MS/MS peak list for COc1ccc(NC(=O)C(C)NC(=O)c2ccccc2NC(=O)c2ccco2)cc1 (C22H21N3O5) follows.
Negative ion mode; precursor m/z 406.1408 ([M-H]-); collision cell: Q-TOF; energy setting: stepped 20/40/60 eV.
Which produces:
m/e: 406.141 134.025 107.038 211.052 216.067 201.044 178.075 193.099 226.075 320.105 161.037 171.057
height: 100 28 19 17 14 12 11 10 6 6 5 5
assignment: [C22H20N3O5-] [C7H4NO2-] [C6H5NO-] [C12H7N2O2-] [C12H10NO3-] - [C9H10N2O2-] [C10H13N2O2-] - [C18H14N3O3-] [C8H5N2O2-] [C10H7N2O-]
